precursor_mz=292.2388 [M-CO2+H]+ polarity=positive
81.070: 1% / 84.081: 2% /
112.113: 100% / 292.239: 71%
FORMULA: C18H29N3O3
GROUPS: carboxylic acid; amide; tertiary amine; piperidine; piperazine
SMILES: CN1CCCCC1CN1CCN(C(=O)C2(C(=O)O)CC=CC2)CC1
INSTRUMENT: Bruker timsTOF Pro 2
COLLISION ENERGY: 20/40/60 eV combined
CCS: 165.1
